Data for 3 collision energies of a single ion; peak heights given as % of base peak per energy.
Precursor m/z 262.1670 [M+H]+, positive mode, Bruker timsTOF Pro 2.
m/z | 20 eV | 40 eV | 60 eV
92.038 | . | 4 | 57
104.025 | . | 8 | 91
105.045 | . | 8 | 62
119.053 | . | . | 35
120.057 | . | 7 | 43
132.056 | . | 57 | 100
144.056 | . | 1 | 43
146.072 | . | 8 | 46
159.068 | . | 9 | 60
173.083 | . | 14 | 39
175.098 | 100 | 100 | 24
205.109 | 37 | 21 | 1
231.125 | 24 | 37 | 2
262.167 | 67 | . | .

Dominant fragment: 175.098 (C9H11N4+) at low energy, 132.056 (C7H6N3+) at high energy.
What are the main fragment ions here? 231.125 C12H15N4O+; 205.109 C10H13N4O+; 175.098 C9H11N4+; 173.083 C9H9N4+; 159.068 C8H7N4+; 146.072 C8H8N3+; 144.056 C8H6N3+; 132.056 C7H6N3+. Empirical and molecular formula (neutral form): C13H19N5O. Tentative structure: CCc1nc(C#N)cc(N2CCN(C)CC2CO)n1.
